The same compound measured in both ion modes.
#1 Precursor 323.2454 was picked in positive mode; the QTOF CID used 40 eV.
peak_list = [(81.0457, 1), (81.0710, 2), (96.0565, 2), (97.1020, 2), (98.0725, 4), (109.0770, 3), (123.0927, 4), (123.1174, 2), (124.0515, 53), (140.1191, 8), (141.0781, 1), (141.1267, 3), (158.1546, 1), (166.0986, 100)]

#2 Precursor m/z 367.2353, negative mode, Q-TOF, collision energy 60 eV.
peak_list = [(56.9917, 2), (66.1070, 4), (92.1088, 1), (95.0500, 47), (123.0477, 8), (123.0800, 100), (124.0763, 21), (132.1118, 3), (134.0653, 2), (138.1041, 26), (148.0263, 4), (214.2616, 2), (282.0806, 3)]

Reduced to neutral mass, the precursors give 322.2381 from 323.2454 as [M+H]+, 322.2371 from 367.2353 as [M+HCOO]-.
What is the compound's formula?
C17H30N4O2
Top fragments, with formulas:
from the [M+H]+ precursor, 166.0986 C8H12N3O+; 140.1191 C7H14N3+; 124.0515 C5H6N3O+; 123.0927 C7H11N2+; 98.0725 C4H8N3+
Write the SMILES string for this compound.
CC(C)c1nn(C)cc1NC(=O)NCC(C)(C)C1CCOCC1
